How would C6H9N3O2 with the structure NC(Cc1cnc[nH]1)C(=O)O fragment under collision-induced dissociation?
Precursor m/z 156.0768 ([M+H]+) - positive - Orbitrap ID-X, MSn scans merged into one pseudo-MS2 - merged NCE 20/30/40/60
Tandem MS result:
{156.077, 16} / {110.071, 100} / {95.060, 13} / {93.045, 30} / {83.060, 41} / {82.052, 15} / {81.044, 9} / {56.049, 36}
